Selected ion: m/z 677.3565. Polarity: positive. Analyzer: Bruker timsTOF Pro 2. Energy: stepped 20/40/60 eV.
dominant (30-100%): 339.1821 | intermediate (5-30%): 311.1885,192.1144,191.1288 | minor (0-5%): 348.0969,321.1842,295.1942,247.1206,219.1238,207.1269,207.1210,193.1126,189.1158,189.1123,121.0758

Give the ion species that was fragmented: [2M+H]+. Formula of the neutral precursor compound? C19H22N4O2. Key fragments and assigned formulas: 339.1821 C19H23N4O2+; 311.1885 C18H23N4O+; 192.1144 C10H14N3O+; 191.1288 C10H15N4+. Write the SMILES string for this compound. Cc1ccccc1C1C(=O)NCCN1C(=O)c1cc(N(C)C)ccn1.
